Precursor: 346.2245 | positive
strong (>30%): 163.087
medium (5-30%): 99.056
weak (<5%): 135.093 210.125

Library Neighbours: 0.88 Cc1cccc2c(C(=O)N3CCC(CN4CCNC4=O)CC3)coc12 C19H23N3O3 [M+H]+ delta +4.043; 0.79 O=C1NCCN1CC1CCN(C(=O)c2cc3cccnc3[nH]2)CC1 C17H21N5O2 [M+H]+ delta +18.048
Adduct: [M+H]+
Candidate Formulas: C10H29ClFN9O (+1.3 ppm), C9H29FN9O2P (+1.8 ppm), C18H27N5O2 (+2.2 ppm), C16H32N3O3P (-2.6 ppm); 19 CHNOPSFCl formulas within 10 ppm
Formula: C18H27N5O2
Fragments: 210.125 C10H16N3O2+, 163.087 C9H11N2O+, 99.056 C4H7N2O+
Smiles: Cn1nc2c(c1C(=O)N1CCC(CN3CCNC3=O)CC1)CCCC2
Instrument: Bruker timsTOF Pro 2
Collision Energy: 40 eV
Ccs: 180.9
